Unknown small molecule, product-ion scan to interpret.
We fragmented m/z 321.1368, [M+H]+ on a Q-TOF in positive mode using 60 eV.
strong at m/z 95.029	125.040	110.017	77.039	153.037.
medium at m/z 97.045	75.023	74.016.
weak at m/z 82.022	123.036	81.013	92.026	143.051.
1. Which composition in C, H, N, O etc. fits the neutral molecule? C15H17FN4O3
2. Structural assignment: COc1cc(C(=O)N2CCC(O)(Cn3ccnn3)C2)ccc1F
3. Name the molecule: 1-(4-fluoro-3-methoxybenzoyl)-3-[(1H-1,2,3-triazol-1-yl)methyl]pyrrolidin-3-ol
